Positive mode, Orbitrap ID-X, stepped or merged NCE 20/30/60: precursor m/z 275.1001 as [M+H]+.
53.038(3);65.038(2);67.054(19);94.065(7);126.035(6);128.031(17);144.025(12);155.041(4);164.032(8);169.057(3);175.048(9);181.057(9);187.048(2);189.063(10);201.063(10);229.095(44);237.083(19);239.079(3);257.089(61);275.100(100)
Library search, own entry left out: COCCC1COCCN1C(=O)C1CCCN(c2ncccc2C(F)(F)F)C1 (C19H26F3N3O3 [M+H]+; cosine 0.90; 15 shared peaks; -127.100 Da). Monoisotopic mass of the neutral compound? 274.0929. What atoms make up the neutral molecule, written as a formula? C12H13F3N2O2. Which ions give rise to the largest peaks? 257.089 C12H12F3N2O+; 237.083 C12H11F2N2O+; 229.095 C11H12F3N2+; 128.031 C6H4F2N+; 67.054 C5H7+. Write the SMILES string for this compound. O=C(O)C1CCCN(c2ncccc2C(F)(F)F)C1.
